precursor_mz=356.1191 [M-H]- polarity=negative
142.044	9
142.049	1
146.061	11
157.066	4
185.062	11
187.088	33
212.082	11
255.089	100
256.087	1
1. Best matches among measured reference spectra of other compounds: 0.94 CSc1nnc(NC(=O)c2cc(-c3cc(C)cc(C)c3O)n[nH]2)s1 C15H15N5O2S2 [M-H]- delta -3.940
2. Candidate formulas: C18H25Cl2NO2 (+0.4 ppm), C17H19N5O2S (+1.2 ppm), C24H20ClN (-5.7 ppm), C9H15F4N9O2 (-5.9 ppm), C19H17F2N3O2 (-7.0 ppm); 76 CHNOPSFCl formulas within 10 ppm
3. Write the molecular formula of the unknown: C17H19N5O2S
4. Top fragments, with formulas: 212.082 C12H10N3O-, 187.088 C11H11N2O-, 142.044 C5H8N3S-
5. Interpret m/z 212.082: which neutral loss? C5H8N2OS
6. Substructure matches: amide; phenol; benzene ring; pyrazole
7. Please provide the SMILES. Cc1ccc(-c2cc(C(=O)Nc3nnc(C(C)C)s3)[nH]n2)c(O)c1C
8. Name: 3-(2-hydroxy-3,4-dimethylphenyl)-N-[5-(propan-2-yl)-1,3,4-thiadiazol-2-yl]-1H-pyrazole-5-carboxamide
9. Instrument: Bruker timsTOF Pro 2
10. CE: 40 eV
11. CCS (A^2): 192.1
